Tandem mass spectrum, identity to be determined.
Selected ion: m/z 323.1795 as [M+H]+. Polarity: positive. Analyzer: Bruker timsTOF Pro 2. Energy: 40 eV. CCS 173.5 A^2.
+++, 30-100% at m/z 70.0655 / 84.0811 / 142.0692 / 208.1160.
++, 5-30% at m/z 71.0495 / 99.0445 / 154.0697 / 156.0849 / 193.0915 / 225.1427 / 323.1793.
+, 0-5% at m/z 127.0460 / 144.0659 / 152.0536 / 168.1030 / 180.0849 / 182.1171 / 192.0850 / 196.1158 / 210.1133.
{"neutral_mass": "322.1715", "diagnostic_ions": "84.0811 = tetrahydropyridinium (piperidine type)", "formula": "C17H26N2O2S", "rdbe": "6", "smiles": "O1CCC(C(=O)N2CCCCC2c2nc(C(C)(C)C)cs2)C1", "name": "2-(4-tert-butyl-1,3-thiazol-2-yl)-1-(oxolane-3-carbonyl)piperidine"}
